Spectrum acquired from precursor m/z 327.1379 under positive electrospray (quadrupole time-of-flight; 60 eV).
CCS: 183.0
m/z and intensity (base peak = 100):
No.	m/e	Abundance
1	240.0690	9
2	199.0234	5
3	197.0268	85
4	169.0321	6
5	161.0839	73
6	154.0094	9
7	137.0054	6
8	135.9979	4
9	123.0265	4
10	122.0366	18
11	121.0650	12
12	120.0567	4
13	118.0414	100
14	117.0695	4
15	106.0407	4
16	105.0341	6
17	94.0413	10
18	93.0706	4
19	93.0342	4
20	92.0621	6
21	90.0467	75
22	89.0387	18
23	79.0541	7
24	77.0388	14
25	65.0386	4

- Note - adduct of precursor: [M+H]+
- Elemental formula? C15H22N2O4S
- Which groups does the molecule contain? amide; tertiary amine; benzene ring; morpholine
- Structure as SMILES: Cc1ccc(C(=O)NCCN2CCOCC2)cc1S(C)(=O)=O
